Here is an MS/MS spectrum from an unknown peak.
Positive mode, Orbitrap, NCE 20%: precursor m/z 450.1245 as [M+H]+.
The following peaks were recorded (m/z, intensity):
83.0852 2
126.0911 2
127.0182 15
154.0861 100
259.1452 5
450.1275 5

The [M+H]+ assignment implies a neutral mass of 450.1245 - 1.0073 = 449.1172 Da.
At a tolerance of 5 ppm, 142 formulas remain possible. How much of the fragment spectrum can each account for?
C20H24N3O5PS -0.5 ppm, 100%
C19H20FN5O5S +0.7 ppm, 100%
C21H24ClN3O4S -0.8 ppm, 100%
C18H18F2N7O3P -1.0 ppm, 100%
C16H25Cl2N7O2S +1.1 ppm, 100%
In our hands C21H24ClN3O4S and C20H24N3O5PS covered the product ions equally; we went with C21H24ClN3O4S (-0.8 ppm, RDBE 11).
Explaining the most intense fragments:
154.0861 C8H12NO2+, loss of C13H13ClN2O2S
127.0182 C9H3O+, loss of C12H22ClN3O3S
Fragmentation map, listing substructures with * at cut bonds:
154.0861 *C(=O)C1CC(=O)NC(CC)C1
Final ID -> CCC1CC(C(=O)Nc2ccc(C)c(S(=O)(=O)Nc3ccc(Cl)cc3)c2)CC(=O)N1 | C21H24ClN3O4S
